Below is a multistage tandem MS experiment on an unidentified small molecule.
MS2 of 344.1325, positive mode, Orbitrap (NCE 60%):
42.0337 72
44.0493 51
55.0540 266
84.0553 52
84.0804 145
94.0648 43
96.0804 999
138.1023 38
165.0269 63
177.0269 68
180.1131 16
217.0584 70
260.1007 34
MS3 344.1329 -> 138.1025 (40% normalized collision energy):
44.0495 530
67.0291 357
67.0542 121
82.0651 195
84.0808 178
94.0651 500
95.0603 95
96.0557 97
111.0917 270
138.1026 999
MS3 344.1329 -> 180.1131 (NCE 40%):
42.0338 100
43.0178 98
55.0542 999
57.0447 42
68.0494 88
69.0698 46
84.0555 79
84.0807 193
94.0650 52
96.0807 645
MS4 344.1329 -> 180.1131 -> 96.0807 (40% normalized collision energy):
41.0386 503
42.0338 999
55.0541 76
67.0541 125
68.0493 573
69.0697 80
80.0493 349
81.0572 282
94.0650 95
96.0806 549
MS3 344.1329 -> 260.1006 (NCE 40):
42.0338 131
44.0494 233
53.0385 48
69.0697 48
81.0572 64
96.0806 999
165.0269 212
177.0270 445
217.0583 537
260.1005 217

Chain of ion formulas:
C14H17F3N5O2+ -(C7H5F3N2O2)-> C7H12N3+
C14H17F3N5O2+ -(C5H3F3N2O)-> C9H14N3O+ -(C3H4N2O)-> C6H10N+
C14H17F3N5O2+ -(C3H4N2O)-> C11H13F3N3O+
Q: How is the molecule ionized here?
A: [M+H]+
Q: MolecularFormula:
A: C14H16F3N5O2
Q: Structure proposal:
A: Cc1nc(CN2CCC(Oc3nccc(C(F)(F)F)n3)CC2)no1
